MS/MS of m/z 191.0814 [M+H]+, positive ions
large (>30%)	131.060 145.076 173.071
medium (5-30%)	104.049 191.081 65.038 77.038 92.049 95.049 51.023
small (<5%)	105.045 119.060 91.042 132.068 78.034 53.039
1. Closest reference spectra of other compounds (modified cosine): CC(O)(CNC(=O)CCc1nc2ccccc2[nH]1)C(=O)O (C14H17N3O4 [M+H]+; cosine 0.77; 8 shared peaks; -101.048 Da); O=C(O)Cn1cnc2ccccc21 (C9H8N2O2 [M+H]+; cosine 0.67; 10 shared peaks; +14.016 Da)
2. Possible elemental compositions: C10H10N2O2 (-0.5 ppm), C5H11ClN6 (+4.0 ppm)
3. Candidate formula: C10H10N2O2
4. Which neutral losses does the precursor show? H2O (water) to 173.071, CH2O2 (formic acid (or H2O + CO)) to 145.076, C2H4O2 (acetic acid) to 131.060
5. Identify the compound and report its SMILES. O=C(O)CCc1nc2ccccc2[nH]1
6. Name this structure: Procodazole
7. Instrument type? Orbitrap ID-X, MSn scans merged into one pseudo-MS2
8. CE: merged NCE 20/30/40/60
